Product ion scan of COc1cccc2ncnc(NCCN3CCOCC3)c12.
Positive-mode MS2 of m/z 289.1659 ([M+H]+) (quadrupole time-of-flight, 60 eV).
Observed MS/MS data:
strong (>30%): 186.0668 114.0917 187.0738
medium (5-30%): 70.0653 159.0793 158.0719 84.0809 118.0527 172.0510 146.0481 160.0633 100.0761 131.0602 132.0684 174.0666
CCS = 165.0
